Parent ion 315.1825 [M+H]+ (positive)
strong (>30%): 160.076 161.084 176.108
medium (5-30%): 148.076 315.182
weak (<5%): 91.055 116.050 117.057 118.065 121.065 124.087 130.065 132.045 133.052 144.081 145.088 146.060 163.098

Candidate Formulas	C15H27N2O3P (-2.2 ppm), C17H22N4O2 (+3.0 ppm), C11H24F2N4O4 (-4.3 ppm); 28 CHNOPSFCl formulas within 10 ppm
Formula	C17H22N4O2
Name	N-(1,3-dimethyl-1H-pyrazol-5-yl)-2-(8-methoxy-1,2,3,4-tetrahydroquinolin-1-yl)acetamide
Smiles	COc1cccc2c1N(CC(=O)Nc1cc(C)nn1C)CCC2
Instrument	Bruker timsTOF Pro 2
Collision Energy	stepped 20/40/60 eV
Ccs	177.0
